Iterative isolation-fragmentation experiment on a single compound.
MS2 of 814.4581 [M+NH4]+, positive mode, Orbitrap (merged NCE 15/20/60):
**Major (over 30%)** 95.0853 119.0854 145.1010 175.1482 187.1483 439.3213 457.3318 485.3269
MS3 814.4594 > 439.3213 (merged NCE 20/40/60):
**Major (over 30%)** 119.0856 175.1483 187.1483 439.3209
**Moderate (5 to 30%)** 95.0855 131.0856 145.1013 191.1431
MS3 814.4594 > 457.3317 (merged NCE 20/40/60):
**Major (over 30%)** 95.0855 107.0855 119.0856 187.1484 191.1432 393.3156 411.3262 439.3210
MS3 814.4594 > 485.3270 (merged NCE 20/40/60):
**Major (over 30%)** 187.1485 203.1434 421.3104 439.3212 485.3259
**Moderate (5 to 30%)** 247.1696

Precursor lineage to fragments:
C41H68NO15+ -(C12H25NO12)-> C29H43O3+
C41H68NO15+ -(C12H23NO11)-> C29H45O4+
C41H68NO15+ -(C11H23NO10)-> C30H45O5+
Formula: C41H64O15
Class: Lipids and lipid-like molecules > Prenol lipids > Terpene glycosides
Np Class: Terpenoids / Triterpenoids
Smiles: CC1(C)CCC2(C(=O)OC3OC(CO)C(O)C(O)C3O)C(O)CC3(C)C(=CCC4C5(C)CCC(OC6OCC(O)C(O)C6O)C(C)(C(=O)O)C5CCC43C)C2C1
Name: Dianchinenoside B
Main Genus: Dianthus
